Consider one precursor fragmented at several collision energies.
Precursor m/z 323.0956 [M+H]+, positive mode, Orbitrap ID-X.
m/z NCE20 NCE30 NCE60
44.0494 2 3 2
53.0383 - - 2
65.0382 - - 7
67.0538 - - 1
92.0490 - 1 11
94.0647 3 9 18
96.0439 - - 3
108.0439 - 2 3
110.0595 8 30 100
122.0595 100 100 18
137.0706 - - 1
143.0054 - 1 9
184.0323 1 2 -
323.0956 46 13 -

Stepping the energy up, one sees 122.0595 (C7H8NO+) lose its lead to 110.0595 (C6H8NO+).
{"fragments": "122.0595 C7H8NO+, 110.0595 C6H8NO+, 94.0647 C6H8N+, 92.0490 C6H6N+", "formula": "C16H16ClFN2O2", "name": "2-(2-CHLORO-6-FLUOROPHENYL)-N-[(2-METHOXYPYRIDIN-3-YL)METHYL]-N-METHYLACETAMIDE", "smiles": "COc1ncccc1CN(C)C(=O)Cc1c(F)cccc1Cl"}
